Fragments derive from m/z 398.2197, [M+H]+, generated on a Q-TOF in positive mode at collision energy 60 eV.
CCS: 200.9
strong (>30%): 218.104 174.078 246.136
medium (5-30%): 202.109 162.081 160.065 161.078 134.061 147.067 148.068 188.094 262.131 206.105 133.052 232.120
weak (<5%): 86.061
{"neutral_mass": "397.2114", "formula": "C21H27N5O3", "smiles": "Cc1ccc(C)c(OCC(O)Cn2cnc3c(N4CCOCC4)ncnc32)c1C"}
